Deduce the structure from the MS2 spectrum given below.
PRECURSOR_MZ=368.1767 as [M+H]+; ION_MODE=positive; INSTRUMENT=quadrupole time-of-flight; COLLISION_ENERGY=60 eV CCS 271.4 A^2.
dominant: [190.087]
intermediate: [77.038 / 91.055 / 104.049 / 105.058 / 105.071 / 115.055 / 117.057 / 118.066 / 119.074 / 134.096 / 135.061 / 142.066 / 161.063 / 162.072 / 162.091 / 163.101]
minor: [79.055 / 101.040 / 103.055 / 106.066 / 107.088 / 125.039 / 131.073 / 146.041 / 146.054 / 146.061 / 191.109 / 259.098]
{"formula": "C21H22FN3O2", "groups": "amide; aniline nitrogen; benzene ring; indole; morpholine; aryl fluoride", "smiles": "O=C(NCCc1c[nH]c2cc(F)ccc12)c1ccc(N2CCOCC2)cc1", "name": "N-[2-(6-fluoro-1H-indol-3-yl)ethyl]-4-(morpholin-4-yl)benzamide"}
